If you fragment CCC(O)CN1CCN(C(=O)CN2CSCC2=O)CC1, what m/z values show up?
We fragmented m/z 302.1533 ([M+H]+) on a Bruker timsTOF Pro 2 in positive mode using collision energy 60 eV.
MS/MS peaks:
**below 5%** 85.0762 [C4H9N2+], 97.0767 [C5H9N2+], 98.0607 [C5H8NO+], 98.0842 [C5H10N2+], 110.0839 [C6H10N2+], 111.0919 [C6H11N2+], 139.1235 [C8H15N2+]
**5-30%** 83.0604 [C4H7N2+], 84.0680 [C4H8N2+], 98.0966 [C6H12N+], 116.0166 [C4H6NOS+]
**above 30% of base peak** 88.0217 [C3H6NS+]
